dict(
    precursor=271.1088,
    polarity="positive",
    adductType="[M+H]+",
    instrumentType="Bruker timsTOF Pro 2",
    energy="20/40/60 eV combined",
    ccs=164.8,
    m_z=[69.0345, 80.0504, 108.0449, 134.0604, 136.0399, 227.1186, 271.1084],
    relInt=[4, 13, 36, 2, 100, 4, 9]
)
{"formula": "C15H14N2O3", "smiles": "N(C(=O)c1ncoc1C1CC1)c1ccc2c(c1)COC2", "name": "5-cyclopropyl-N-(1,3-dihydro-2-benzofuran-5-yl)-1,3-oxazole-4-carboxamide"}
